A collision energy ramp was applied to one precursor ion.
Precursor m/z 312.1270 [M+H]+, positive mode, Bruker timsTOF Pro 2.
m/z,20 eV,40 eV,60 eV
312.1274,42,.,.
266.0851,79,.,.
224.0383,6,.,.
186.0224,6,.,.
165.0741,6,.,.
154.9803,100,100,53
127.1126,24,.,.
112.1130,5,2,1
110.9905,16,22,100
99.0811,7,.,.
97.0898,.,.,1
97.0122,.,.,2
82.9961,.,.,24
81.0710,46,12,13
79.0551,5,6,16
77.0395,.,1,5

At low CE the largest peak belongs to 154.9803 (C6H3O3S+); by high CE, 110.9905 (C5H3OS+) is largest.
For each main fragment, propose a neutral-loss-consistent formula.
266.0851 C13H16NO3S+, 154.9803 C6H3O3S+, 127.1126 C8H15O+, 110.9905 C5H3OS+, 82.9961 C4H3S+, 81.0710 C6H9+, 79.0551 C6H7+
Top-ranked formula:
C15H21NO4S
Structure, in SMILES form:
CCOC1CC(N(C)C(=O)c2ccc(C(=O)O)s2)C1(C)C
Structure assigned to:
5-[(3-ethoxy-2,2-dimethylcyclobutyl)(methyl)carbamoyl]thiophene-2-carboxylic acid
